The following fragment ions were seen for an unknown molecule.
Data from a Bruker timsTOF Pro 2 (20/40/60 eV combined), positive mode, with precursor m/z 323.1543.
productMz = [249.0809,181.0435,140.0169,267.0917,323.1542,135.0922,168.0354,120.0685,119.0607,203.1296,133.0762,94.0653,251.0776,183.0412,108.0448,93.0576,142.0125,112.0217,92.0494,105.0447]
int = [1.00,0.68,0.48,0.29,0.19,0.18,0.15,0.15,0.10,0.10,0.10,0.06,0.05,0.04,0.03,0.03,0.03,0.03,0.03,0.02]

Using [M+H]+, the arithmetic 323.1543 - 1.0073 gives 322.1470 Da for M.
There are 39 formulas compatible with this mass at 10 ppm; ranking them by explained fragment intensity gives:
C15H22N4O2S +2.1 ppm, 96%
C10H23ClN8S +4.8 ppm, 75%
C14H24ClFN2O3 +3.3 ppm, 62%
C13H24FN2O4P +3.9 ppm, 54%
C12H20F2N4O4 +5.5 ppm, 42%
Selected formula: C15H22N4O2S (error +2.1 ppm, RDBE 7).
Assigned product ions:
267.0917 C11H15N4O2S+, loss of butene (C4H8)
249.0809 C11H13N4OS+, loss of C4H10O
203.1296 C11H15N4+, loss of C4H8O2S
181.0435 C8H9N2OS+, loss of C7H14N2O
168.0354 C7H8N2OS+, loss of C8H15N2O
135.0922 C8H11N2+, loss of C7H12N2O2S
133.0762 C8H9N2+, loss of C7H14N2O2S
120.0685 C7H8N2+, loss of C8H15N2O2S
119.0607 C7H7N2+, loss of C8H16N2O2S
Portions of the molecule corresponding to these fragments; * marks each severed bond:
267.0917 *S(=O)(=O)c1ccc(N(C)CCn2cccn2)cn1
203.1296 *c1ccc(N(C)CCn2cccn2)cn1
135.0922 *CCN(C)c1ccc(*)nc1
133.0762 *CCN(C)c1ccc(*)nc1
ID: CN(CCn1cccn1)c1ccc(S(=O)(=O)C(C)(C)C)nc1  FORMULA: C15H22N4O2S
